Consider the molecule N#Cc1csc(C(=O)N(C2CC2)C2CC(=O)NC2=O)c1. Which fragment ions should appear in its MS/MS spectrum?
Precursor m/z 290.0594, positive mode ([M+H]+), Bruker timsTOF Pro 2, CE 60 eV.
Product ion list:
high: 107.9907 135.9855
mid: 64.0192
Ion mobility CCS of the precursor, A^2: 165.5
